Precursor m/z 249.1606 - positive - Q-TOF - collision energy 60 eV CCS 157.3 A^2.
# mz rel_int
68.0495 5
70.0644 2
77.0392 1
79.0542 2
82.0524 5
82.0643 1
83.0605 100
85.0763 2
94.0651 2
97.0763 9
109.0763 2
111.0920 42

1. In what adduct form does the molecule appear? [M+H]+
2. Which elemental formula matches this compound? C14H20N2O2
3. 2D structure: CCc1ccc(C2COCCN2CCCC#N)o1
